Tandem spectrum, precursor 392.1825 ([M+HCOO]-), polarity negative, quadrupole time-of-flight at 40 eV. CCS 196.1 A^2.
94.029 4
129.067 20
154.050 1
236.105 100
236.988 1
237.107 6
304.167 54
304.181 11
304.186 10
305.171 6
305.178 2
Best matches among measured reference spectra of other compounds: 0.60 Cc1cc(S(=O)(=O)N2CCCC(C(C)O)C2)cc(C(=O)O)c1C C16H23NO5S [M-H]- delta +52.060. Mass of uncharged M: 347.1845. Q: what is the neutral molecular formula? C18H25N3O4. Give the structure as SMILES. CC(=O)N1CCOCC1C(=O)NCc1cccnc1OC1CCCC1.
